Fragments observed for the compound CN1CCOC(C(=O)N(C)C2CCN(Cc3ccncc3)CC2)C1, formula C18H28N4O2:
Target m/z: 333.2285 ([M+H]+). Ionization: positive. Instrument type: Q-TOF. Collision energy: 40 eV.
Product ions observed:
175.123,100%; 92.050,19%; 121.076,9%; 147.099,8%; 100.076,8%; 179.130,3%; 82.066,3%
CCS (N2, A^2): 189.6
